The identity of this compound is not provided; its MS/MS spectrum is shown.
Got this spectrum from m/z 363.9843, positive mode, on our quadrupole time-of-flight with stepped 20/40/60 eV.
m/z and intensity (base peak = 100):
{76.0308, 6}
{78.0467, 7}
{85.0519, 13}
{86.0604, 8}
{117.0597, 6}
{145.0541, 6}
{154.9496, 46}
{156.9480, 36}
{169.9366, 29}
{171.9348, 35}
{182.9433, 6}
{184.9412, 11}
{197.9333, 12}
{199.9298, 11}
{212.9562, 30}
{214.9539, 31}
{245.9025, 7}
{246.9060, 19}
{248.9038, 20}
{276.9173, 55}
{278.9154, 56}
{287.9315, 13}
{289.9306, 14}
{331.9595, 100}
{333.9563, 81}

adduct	[M+H]+
formula	C12H14BrNO5S
smiles	COC(=O)c1cc(Br)ccc1S(=O)(=O)N1CCOCC1
